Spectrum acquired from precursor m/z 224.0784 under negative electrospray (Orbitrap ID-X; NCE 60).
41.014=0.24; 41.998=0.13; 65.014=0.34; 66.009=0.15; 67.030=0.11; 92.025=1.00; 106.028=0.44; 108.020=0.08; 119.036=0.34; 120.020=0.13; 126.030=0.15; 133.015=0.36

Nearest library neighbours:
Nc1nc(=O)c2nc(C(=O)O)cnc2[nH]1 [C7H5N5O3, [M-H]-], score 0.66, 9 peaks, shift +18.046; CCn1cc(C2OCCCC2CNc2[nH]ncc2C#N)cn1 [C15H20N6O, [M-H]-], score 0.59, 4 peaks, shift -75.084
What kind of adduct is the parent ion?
[M-H]-
Chemical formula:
C8H11N5O3
Substructure-indicative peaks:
41.998 = cyanate
Biosynthetic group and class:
Alkaloids; Pseudoalkaloids
Can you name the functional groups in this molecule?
alcohol, imidazole, pyrimidine
Compound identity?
acyclovir
Q: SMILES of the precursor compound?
Nc1nc(=O)c2ncn(COCCO)c2[nH]1
Known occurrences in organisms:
Epicoccum nigrum
